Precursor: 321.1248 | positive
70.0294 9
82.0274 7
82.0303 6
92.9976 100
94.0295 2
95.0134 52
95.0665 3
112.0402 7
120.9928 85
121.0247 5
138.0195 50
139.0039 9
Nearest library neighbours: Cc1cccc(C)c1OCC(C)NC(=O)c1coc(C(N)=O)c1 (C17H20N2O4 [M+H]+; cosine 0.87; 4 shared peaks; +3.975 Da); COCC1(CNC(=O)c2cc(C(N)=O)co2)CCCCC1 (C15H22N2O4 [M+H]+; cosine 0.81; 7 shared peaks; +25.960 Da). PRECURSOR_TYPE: [M+H]+. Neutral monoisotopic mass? 320.1172. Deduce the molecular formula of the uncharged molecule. C16H17FN2O4. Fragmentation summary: 92.9976 C5HO2+, 82.0274 C4H4NO+. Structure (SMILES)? CCC(CNC(=O)c1coc(C(N)=O)c1)Oc1cccc(F)c1. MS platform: Bruker timsTOF Pro 2. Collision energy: 60 eV. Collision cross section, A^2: 247.8.
